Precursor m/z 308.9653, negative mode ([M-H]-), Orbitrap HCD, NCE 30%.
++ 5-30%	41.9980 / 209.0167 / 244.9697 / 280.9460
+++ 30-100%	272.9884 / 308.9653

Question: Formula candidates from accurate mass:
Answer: C13H8Cl2N2OS (-2.8 ppm), C10H11ClO5S2 (-3.4 ppm), C7H5F2N4O4PS (-3.7 ppm); 38 CHNOPSFCl formulas within 5 ppm
Question: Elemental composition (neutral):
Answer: C13H8Cl2N2OS
Question: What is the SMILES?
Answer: C1(=O)CN=C(c2ccccc2Cl)c2cc(Cl)sc2N1
